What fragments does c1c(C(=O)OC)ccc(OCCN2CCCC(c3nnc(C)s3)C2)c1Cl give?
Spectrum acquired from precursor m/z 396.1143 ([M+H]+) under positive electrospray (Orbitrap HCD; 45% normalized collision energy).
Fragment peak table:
HIGH (> 30 %)	83.0729 [C5H9N+], 110.0964 [C7H12N+], 210.1061 [C10H16N3S+], 256.0736 [C12H15ClNO3+]
MID (5–30 %)	70.0650 [C4H8N+], 127.0324 [C5H7N2S+], 153.0482 [C7H9N2S+], 167.0639 [C8H11N2S+]
